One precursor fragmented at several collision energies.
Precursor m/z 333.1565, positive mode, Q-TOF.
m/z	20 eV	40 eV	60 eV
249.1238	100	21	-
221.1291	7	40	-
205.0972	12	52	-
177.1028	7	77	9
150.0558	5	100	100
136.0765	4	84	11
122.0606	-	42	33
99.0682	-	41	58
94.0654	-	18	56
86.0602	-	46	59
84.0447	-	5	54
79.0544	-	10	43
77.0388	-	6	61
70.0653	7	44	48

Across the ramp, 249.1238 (C13H17N2O3+) is the base peak at the low end and 150.0558 (C8H8NO2+) at the high end.
What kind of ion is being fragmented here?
[M+H]+
Product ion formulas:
249.1238 C13H17N2O3+; 221.1291 C12H17N2O2+; 205.0972 C11H13N2O2+; 177.1028 C10H13N2O+; 150.0558 C8H8NO2+; 122.0606 C7H8NO+; 94.0654 C6H8N+; 86.0602 C4H8NO+
Give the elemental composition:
C16H20N4O4
Best-matching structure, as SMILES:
Cc1noc(C2C(C)OCCN2C(=O)c2noc3c2CCCC3)n1
Structure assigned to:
3-[(2R,3S)-2-methyl-3-(3-methyl-1,2,4-oxadiazol-5-yl)morpholine-4-carbonyl]-4,5,6,7-tetrahydro-1,2-benzoxazole
